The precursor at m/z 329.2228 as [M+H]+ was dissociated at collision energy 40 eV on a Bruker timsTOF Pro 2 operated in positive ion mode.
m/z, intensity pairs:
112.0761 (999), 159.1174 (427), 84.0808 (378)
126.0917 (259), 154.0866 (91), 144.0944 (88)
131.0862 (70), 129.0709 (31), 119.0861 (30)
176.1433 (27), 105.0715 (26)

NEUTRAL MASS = 328.2151
PRECURSOR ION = C20H29N2O2+
DIAGNOSTIC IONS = 84.0808 = tetrahydropyridinium (piperidine type)
FORMULA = C20H28N2O2
RDBE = 8
SMILES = CC(=O)N1CCCC(C(=O)N2CCCC2c2ccc(C)c(C)c2)C1
NAME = 1-{3-[2-(3,4-dimethylphenyl)pyrrolidine-1-carbonyl]piperidin-1-yl}ethan-1-one
